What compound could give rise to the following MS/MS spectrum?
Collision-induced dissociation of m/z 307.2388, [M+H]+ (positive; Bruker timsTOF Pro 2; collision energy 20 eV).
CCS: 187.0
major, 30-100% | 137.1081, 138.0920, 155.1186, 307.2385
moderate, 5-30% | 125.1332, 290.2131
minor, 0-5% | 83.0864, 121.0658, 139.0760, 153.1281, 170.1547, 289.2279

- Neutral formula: C18H30N2O2
- Which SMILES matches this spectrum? C1CC1C1NC(=O)CCC1NC(=O)C1CC(C)CC(C)(C)C1
